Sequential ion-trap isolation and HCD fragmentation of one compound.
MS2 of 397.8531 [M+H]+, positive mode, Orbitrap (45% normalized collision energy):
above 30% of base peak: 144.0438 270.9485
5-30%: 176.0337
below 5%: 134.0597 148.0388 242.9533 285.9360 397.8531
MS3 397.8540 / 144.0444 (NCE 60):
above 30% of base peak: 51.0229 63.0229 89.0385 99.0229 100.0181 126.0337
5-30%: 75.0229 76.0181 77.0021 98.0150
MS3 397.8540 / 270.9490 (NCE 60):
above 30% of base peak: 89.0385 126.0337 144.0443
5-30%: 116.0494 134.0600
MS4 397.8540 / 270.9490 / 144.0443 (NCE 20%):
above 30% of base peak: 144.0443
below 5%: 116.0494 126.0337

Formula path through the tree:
C9H6I2NO+, minus I2 gives C9H6NO+
C9H6I2NO+, minus I gives C9H6INO+, minus I gives C9H6NO+
Question: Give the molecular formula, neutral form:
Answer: C9H5I2NO
Question: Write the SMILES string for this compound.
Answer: Oc1c(I)cc(I)c2cccnc12
Question: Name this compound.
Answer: iodoquinol
